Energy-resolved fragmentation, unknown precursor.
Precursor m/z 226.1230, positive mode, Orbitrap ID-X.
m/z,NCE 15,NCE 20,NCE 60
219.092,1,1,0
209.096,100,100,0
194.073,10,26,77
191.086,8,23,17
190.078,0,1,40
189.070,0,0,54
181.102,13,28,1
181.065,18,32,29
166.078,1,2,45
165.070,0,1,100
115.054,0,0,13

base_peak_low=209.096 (C15H13O+); base_peak_high=165.070 (C13H9+)
Adduct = [M+H]+
Formula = C15H15NO
Name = OG-L002
Smiles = c1c(O)cccc1-c1ccc(C2CC2N)cc1
